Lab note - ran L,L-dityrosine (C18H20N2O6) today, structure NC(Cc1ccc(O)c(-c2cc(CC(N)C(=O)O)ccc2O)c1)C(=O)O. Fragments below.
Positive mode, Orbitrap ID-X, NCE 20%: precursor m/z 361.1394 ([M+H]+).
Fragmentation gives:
(105.0699,31);
(106.0733,17);
(237.0914,21);
(241.0869,3);
(254.1178,32);
(256.0721,6);
(257.0751,12);
(265.0864,6);
(269.1289,7);
(283.0969,32);
(298.1078,14);
(300.1234,15);
(315.1343,100);
(316.1188,3);
(344.1132,11);
(361.1390,30)
